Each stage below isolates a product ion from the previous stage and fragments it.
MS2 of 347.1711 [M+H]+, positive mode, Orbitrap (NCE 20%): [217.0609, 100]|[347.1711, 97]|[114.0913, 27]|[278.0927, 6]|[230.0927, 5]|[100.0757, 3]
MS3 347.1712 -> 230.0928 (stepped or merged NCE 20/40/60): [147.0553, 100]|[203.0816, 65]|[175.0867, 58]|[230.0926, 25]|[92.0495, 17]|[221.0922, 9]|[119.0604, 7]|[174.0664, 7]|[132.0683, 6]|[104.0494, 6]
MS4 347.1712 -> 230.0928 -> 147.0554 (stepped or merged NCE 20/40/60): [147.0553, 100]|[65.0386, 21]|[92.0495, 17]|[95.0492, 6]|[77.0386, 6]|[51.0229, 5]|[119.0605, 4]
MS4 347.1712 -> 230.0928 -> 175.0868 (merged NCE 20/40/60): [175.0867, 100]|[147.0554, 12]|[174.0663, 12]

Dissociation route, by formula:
C17H23N4O4+ -(C5H11NO2)-> C12H12N3O2+ -(C4H5NO)-> C8H7N2O+
C17H23N4O4+ -(C5H11NO2)-> C12H12N3O2+ -(C2HNO)-> C10H11N2O+
FORMULA	C17H22N4O4
SMILES	C(C)n1c(=O)c(=O)[nH]c2cc(C(=O)NCC3CN(C)CCO3)ccc21
